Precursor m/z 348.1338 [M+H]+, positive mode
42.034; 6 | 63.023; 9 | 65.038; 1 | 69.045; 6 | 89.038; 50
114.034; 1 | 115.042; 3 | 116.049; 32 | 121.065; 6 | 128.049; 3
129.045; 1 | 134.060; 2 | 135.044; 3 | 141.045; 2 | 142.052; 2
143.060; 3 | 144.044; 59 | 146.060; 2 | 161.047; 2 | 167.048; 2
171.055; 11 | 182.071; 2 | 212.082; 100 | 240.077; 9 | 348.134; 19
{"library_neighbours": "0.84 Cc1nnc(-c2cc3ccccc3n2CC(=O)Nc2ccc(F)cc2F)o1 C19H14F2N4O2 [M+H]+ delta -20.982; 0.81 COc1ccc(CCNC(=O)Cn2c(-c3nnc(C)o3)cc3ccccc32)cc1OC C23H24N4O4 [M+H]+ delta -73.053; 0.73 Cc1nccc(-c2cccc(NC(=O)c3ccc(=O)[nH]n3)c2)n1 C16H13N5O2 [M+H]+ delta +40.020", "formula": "C20H17N3O3", "precursor_ion": "C20H18N3O3+", "smiles": "COc1ccc(C(=O)Cn2c(-c3nnc(C)o3)cc3ccccc32)cc1", "instrument": "Orbitrap ID-X, MSn scans merged into one pseudo-MS2", "collision_energy": "NCE 20/30/40/60 merged"}
